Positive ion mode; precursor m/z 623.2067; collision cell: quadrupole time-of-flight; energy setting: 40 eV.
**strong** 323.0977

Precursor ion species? [2M+Na]+
Q: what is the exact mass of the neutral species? 300.1086
What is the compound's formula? C14H15F3N2O2
